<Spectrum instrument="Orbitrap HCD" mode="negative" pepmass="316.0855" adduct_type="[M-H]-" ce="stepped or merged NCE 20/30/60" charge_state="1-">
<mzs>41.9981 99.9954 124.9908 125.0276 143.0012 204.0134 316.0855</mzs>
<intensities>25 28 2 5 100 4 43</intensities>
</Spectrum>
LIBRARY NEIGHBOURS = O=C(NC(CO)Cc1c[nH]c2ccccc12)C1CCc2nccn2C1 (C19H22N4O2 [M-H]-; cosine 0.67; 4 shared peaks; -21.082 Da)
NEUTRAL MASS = 317.0931
FORMULA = C16H16ClN3O2
FRAGMENTS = 143.0012 C5H4ClN2O-, 99.9954 C4H3ClN-, 41.9981 CNO-
DIAGNOSTIC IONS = 41.9981 = cyanate
SMILES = O=C1CCC(NC(=O)c2cc(Cl)c[nH]2)C(c2ccccc2)N1
